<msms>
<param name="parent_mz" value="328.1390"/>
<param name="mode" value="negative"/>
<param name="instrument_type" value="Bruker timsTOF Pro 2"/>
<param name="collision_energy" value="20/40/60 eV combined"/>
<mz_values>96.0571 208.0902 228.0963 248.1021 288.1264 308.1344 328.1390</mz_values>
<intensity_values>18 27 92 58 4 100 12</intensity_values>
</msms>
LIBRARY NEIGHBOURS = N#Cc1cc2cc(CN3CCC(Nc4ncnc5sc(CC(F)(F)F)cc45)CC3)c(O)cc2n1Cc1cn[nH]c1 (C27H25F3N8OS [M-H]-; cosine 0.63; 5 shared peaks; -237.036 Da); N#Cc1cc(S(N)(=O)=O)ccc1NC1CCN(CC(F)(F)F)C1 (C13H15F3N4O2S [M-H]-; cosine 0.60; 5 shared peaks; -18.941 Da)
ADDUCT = [M-H]-
NEUTRAL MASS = 329.1463
CANDIDATE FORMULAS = C14H18F3N5O (-0.2 ppm), C16H22ClF2N3 (-2.3 ppm), C10H20N9O2P (-4.5 ppm), C14H24ClN5S (+6.6 ppm); 40 CHNOPSFCl formulas within 10 ppm
FORMULA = C14H18F3N5O
FRAGMENTS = 308.1344 C14H16F2N5O-; 248.1021 C10H13F3N3O-; 228.0963 C10H12F2N3O-
NEUTRAL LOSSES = FH (hydrogen fluoride) to 308.1344
SMILES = Cc1nn(CC(F)(F)F)c(C)c1C(C)C(=O)NCc1ncc[nH]1
